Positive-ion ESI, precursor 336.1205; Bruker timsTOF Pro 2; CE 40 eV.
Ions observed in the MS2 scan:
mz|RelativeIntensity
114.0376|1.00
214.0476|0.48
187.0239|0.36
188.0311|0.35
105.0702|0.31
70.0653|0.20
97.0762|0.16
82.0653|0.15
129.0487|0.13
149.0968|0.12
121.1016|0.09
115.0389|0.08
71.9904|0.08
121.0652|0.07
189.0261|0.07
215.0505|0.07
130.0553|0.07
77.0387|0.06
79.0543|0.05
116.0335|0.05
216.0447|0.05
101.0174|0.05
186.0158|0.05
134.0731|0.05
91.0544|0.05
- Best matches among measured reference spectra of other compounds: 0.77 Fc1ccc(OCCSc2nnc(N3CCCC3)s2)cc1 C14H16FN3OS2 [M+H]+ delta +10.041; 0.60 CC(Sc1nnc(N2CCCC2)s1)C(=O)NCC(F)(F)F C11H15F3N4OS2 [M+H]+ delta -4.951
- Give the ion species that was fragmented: [M+H]+
- Anyone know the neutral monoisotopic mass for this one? 335.1126
- What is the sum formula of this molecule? C16H21N3OS2
- Top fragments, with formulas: 214.0476 C8H12N3S2+; 188.0311 C6H10N3S2+; 105.0702 C8H9+
- Do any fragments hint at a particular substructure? 77.0387 = phenyl; 70.0653 = pyrrolinium (proline/pyrrolidine immonium)
- Structural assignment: Cc1ccc(C)c(OCCSc2nnc(N3CCCC3)s2)c1
